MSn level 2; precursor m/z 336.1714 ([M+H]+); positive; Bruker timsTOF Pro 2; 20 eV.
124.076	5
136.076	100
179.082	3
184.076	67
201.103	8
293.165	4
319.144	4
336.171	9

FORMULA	C20H21N3O2
FRAGMENTS	319.144 C20H19N2O2+, 201.103 C12H13N2O+, 184.076 C12H10NO+, 136.076 C8H10NO+, 124.076 C7H10NO+
GROUPS	amide; benzene ring; pyridine; indole
SMILES	C=CCn1cc(C(=O)NCc2c(C)cc(C)[nH]c2=O)c2ccccc21
NAME	N-[(4,6-dimethyl-2-oxo-1,2-dihydropyridin-3-yl)methyl]-1-(prop-2-en-1-yl)-1H-indole-3-carboxamide
